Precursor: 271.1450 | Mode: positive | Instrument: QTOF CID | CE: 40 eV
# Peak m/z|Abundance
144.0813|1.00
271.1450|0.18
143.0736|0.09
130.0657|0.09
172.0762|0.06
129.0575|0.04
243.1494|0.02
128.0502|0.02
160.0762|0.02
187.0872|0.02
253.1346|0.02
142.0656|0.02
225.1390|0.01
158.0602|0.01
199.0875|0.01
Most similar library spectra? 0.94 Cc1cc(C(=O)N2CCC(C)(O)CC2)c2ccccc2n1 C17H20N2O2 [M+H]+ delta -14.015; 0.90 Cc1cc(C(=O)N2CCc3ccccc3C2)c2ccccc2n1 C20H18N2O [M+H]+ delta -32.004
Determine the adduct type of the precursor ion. [M+H]+
What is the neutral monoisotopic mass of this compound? 270.1368
Formula: C16H18N2O2
Main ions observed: 144.0813 C10H10N+, 143.0736 C10H9N+, 130.0657 C9H8N+
Which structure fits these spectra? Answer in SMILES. Cc1cc(C(=O)N2CCC(O)CC2)c2ccccc2n1
